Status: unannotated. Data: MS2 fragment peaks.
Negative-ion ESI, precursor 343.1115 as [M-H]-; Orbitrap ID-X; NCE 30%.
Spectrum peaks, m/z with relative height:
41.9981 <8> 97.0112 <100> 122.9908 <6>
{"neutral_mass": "344.1195", "precursor_ion": "C18H19N2O3S-", "fragments": "122.9908 C6H3OS-, 97.0112 C5H5S-, 41.9981 CNO-", "diagnostic_ions": "41.9981 = cyanate", "formula": "C18H20N2O3S", "rdbe": "10", "groups": "amide, lactam, methoxy, benzene ring, thiophene", "smiles": "COc1ccc(N2CC(CNC(=O)Cc3cccs3)CC2=O)cc1"}
